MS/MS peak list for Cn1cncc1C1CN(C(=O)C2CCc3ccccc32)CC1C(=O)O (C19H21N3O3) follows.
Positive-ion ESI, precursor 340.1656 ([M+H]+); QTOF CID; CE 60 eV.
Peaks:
	80.0504,9.3 [C5H6N+]
	81.0457,12.0 [C4H5N2+]
	91.0547,17.6 [C7H7+]
	94.0656,7.9 [C6H8N+]
	95.0608,9.5 [C5H7N2+]
	95.0727,4.7 [C6H9N+]
	96.0687,7.4 [C5H8N2+]
	107.0610,50.1 [C6H7N2+]
	109.0763,15.8 [C6H9N2+]
	115.0547,44.7 [C9H7+]
	117.0704,100.0 [C9H9+]
	120.0689,5.1 [C7H8N2+]
	121.0766,26.2 [C7H9N2+]
	122.0838,20.4 [C7H10N2+]
	123.0920,14.1 [C7H11N2+]
	133.0771,5.8 [C8H9N2+]
	135.0557,18.2 [C7H7N2O+]
	135.0921,13.3 [C8H11N2+]
	150.1030,4.9 [C8H12N3+]
	153.0666,97.3 [C7H9N2O2+]
CCS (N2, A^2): 178.7
